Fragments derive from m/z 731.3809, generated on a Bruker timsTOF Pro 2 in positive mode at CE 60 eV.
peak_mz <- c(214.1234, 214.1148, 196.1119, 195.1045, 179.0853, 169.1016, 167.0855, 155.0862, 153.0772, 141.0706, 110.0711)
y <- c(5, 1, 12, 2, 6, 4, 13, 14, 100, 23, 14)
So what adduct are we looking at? [2M+H]+
What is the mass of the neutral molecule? 365.1852
From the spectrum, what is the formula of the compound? C20H23N5O2
Formula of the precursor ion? C40H47N10O4+
Please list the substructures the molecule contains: urea; benzene ring
Output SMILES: CC(NC(=O)N1CC(OCc2cccc3ccccc23)C1)c1nncn1C
Proper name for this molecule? N-[1-(4-methyl-4H-1,2,4-triazol-3-yl)ethyl]-3-[(naphthalen-1-yl)methoxy]azetidine-1-carboxamide
